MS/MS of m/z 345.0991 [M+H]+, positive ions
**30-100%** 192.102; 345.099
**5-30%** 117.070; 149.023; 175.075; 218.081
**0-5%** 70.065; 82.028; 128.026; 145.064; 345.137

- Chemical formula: C18H17ClN2O3
- Which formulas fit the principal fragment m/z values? 218.081 C12H12NO3+, 192.102 C11H14NO2+, 175.075 C11H11O2+
- Marker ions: 70.065 = pyrrolinium (proline/pyrrolidine immonium)
- What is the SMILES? O=C(Nc1ccccc1Cl)N1CCC(c2ccc3c(c2)OCO3)C1
- Instrument: Orbitrap ID-X
- CE: 20% (normalized)
